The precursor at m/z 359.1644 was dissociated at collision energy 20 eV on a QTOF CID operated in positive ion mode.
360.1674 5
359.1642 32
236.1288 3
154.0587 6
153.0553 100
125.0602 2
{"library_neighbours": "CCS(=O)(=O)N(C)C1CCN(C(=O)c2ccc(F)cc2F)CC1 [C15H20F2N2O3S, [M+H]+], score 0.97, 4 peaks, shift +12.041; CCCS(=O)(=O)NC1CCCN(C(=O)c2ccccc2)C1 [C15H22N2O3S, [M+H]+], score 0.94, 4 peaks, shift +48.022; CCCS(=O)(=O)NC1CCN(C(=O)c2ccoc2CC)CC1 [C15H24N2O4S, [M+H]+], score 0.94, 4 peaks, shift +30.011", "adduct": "[M+H]+", "formula": "C16H26N2O5S", "name": "methyl 3-methyl-5-{[4-(propane-1-sulfonamido)piperidin-1-yl]methyl}furan-2-carboxylate", "smiles": "CCCS(=O)(=O)NC1CCN(Cc2cc(C)c(C(=O)OC)o2)CC1"}
